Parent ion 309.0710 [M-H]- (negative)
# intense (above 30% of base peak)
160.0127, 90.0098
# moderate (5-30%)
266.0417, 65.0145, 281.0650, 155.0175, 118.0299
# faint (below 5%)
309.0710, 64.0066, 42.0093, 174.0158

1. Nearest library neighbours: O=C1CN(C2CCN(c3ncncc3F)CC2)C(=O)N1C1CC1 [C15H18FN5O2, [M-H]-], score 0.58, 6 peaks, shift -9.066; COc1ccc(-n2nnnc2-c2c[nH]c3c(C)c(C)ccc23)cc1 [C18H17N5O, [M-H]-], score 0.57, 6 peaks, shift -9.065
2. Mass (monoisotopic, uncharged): 310.0790
3. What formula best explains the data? C12H9F3N6O
4. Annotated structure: COc1ccc(-n2nnnc2-c2cn[nH]c2C(F)(F)F)cc1
5. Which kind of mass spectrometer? Orbitrap ID-X, MSn scans merged into one pseudo-MS2
6. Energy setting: stepped or merged NCE 20/30/40/60
